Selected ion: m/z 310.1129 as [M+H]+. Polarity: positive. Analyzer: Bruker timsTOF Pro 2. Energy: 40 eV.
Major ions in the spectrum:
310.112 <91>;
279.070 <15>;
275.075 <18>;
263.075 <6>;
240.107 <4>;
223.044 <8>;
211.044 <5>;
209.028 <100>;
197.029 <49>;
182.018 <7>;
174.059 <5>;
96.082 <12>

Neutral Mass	309.1044
Precursor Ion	C15H18ClFN3O+
Fragments	279.070 C14H13ClFN2O+; 275.075 C15H13ClFN2+; 263.075 C14H13ClFN2+; 223.044 C11H9ClFN2+; 209.028 C10H7ClFN2+; 197.029 C9H7ClFN2+; 182.018 C9H6ClFN+; 96.082 C6H10N+
Formula	C15H17ClFN3O
Rdbe	8
Groups	alcohol, primary amine, aniline nitrogen, benzene ring, pyridine, piperidine, aryl fluoride
Smiles	NCC1(O)CCN(c2ccnc3cc(F)c(Cl)cc23)CC1
